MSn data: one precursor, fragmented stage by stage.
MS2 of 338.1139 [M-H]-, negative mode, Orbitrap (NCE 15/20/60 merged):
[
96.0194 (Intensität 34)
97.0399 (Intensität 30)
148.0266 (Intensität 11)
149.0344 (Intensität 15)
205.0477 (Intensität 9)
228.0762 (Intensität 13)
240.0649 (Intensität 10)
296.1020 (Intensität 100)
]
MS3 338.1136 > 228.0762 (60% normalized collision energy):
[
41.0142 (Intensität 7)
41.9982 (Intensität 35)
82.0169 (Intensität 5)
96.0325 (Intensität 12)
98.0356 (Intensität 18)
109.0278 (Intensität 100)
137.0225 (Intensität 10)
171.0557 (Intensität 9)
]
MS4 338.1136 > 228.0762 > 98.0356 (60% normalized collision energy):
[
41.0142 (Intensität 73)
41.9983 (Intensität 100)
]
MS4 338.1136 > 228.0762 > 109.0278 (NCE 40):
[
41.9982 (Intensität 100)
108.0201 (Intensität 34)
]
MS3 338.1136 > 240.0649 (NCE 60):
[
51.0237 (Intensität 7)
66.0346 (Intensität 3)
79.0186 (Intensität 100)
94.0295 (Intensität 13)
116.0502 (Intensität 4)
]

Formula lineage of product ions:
C18H16N3O4- -(C6H6O2)-> C12H10N3O2-
C18H16N3O4- -(C4H6N2O)-> C14H10NO3-
Provide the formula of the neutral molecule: C18H17N3O4
Tentative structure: Cc1cc(NC(=O)C(Cc2ccccc2)NC(=O)c2ccco2)no1
